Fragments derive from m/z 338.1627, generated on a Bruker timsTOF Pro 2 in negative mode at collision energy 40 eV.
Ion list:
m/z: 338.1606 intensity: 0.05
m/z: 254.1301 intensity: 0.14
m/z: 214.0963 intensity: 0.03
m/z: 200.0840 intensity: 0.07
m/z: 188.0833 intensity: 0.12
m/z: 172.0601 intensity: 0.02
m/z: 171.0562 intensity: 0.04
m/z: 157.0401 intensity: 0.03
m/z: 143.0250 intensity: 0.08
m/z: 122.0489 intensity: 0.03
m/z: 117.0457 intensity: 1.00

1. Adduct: [M-H]-
2. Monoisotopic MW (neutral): 339.1695
3. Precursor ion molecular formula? C18H20N5O2-
4. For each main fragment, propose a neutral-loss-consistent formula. 254.1301 C15H16N3O-, 188.0833 C10H10N3O-, 171.0562 C10H7N2O-, 143.0250 C8H3N2O-, 117.0457 C7H5N2-
5. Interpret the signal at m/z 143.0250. C8H3N2O-
6. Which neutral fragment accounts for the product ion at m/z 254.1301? C3H4N2O
7. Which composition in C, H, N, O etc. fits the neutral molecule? C18H21N5O2
8. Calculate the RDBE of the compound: 11
9. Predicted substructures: amide; tertiary amine; nitrile; benzene ring; piperidine
10. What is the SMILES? Cc1noc(C2CCCN(CCC(=O)Nc3ccccc3C#N)C2)n1
